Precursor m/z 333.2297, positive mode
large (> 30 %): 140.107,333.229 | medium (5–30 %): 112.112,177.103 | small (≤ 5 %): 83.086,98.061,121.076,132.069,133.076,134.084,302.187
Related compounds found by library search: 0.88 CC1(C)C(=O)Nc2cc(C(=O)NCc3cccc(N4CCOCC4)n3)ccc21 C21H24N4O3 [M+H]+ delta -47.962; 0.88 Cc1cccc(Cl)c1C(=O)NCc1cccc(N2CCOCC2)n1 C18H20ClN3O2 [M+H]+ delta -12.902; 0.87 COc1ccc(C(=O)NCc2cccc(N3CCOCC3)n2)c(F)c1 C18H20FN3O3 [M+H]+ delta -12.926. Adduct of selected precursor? [M+H]+. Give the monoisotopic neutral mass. 332.2212. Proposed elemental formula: C18H28N4O2. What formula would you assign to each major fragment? 177.103 C10H13N2O+; 140.107 C8H14NO+; 112.112 C7H14N+. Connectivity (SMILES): CC1CC(C(=O)NCc2ccnc(N3CCOCC3)c2)CCN1C. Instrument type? Bruker timsTOF Pro 2. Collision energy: stepped 20/40/60 eV. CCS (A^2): 189.7.
